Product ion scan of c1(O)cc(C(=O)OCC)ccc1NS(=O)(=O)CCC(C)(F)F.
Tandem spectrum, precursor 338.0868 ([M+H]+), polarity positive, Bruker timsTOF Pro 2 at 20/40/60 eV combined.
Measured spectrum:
80.0499 187 C5H6N+
96.0449 75
108.0446 230 C6H6NO+
109.0524 457 C6H7NO+
122.0604 64 C7H8NO+
124.0400 115
136.0396 426 C7H6NO2+
152.0347 208 C7H6NO3+
153.0422 999 C7H7NO3+
166.0503 145 C8H8NO3+
178.0502 71 C9H8NO3+
181.0733 220 C9H11NO3+
181.9907 67 C7H4NO3S+
270.0438 120 C11H12NO5S+
310.0560 304 C11H14F2NO5S+
338.0867 98 C13H18F2NO5S+
Collision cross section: 244.4
